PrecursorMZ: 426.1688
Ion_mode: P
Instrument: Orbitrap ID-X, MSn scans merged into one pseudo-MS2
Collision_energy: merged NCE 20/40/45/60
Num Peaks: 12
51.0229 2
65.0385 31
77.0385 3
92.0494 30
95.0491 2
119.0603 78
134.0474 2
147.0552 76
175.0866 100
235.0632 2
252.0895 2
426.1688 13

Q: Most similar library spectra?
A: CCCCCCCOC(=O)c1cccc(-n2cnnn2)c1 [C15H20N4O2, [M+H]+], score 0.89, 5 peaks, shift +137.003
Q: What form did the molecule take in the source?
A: [M+H]+
Q: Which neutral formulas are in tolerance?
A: C22H24ClN5O2 (-0.8 ppm), C18H22F3N7S (+1.4 ppm), C20H23N7O2S (-4.4 ppm); 78 CHNOPSFCl formulas within 5 ppm
Q: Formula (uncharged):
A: C22H24ClN5O2
Q: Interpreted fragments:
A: 175.0866 C10H11N2O+, 147.0552 C8H7N2O+, 119.0603 C7H7N2+, 65.0385 C5H5+
Q: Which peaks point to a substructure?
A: 77.0385 = phenyl
Q: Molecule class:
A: Organoheterocyclic compounds / Benzimidazoles
Q: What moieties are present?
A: tertiary amine, benzene ring, piperidine, imidazole, aryl chloride
Q: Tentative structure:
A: O=c1[nH]c2ccccc2n1CCCN1CCC(n2c(=O)[nH]c3cc(Cl)ccc32)CC1
Q: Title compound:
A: domperidone
